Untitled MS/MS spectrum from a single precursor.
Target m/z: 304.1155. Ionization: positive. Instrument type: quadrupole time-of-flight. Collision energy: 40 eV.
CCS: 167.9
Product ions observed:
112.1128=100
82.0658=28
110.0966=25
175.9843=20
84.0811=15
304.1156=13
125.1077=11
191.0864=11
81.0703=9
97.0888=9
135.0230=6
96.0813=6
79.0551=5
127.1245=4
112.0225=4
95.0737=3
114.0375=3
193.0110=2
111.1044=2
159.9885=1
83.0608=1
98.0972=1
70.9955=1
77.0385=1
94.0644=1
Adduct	[M+H]+
Formula	C12H21N3O2S2
Smiles	Cc1nc(C)c(S(=O)(=O)NC2CN(C)CC2(C)C)s1
Name	2,4-dimethyl-N-(1,4,4-trimethylpyrrolidin-3-yl)-1,3-thiazole-5-sulfonamide
